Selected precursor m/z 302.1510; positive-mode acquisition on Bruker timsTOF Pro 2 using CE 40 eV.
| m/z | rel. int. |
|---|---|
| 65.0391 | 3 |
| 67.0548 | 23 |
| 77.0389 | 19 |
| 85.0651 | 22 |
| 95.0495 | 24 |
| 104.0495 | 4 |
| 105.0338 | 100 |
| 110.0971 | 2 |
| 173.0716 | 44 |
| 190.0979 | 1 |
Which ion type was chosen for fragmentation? [M+H]+. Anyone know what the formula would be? C16H19N3O3. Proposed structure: c1(C(C)NC(=O)C2(O)CCCC2)noc(-c2ccccc2)n1. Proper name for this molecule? 1-hydroxy-N-[1-(5-phenyl-1,2,4-oxadiazol-3-yl)ethyl]cyclopentane-1-carboxamide.
